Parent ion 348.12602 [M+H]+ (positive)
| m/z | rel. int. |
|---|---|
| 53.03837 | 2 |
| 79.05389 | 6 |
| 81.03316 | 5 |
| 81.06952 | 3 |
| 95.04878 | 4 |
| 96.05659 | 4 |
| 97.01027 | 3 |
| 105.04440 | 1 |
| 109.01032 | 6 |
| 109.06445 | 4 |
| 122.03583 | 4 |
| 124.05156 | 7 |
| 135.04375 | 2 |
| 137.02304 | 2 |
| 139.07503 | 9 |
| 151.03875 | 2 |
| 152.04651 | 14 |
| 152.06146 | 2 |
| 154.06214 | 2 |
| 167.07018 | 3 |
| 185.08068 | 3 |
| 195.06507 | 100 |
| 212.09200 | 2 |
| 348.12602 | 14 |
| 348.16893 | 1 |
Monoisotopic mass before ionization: 347.1191. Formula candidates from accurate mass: C18H21NO4S (-1.1 ppm), C12H24Cl2FN3O3 (+2.5 ppm), C9H20F3N7S2 (+4.0 ppm), C10H20ClF2N5O4 (+4.5 ppm); 38 CHNOPSFCl formulas within 5 ppm. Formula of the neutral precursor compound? C18H21NO4S. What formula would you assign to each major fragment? 195.06507 C10H11O4+; 152.04651 C8H8O3+; 139.07503 C8H11O2+; 124.05156 C7H8O2+; 109.01032 C6H5S+. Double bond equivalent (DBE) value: 9. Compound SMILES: COc1cc(C(=O)NCC2(c3cccs3)CC2)cc(OC)c1OC. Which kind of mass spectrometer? Orbitrap ID-X. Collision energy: merged NCE 15/20/30/60.
